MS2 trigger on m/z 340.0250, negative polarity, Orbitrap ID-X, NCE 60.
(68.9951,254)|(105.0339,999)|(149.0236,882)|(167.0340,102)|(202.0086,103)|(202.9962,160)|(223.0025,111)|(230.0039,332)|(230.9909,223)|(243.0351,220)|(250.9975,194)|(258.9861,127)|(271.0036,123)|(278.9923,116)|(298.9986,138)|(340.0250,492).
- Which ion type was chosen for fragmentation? [M-H]-
- Neutral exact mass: 341.0333
- Top-ranked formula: C15H10F3NO3S
- Interpreted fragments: 243.0351 C13H9NO2S-; 68.9951 CF3-
- Top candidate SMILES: Cc1nc(-c2c(C(F)(F)F)oc3cc(O)cc(C)c3c2=O)cs1
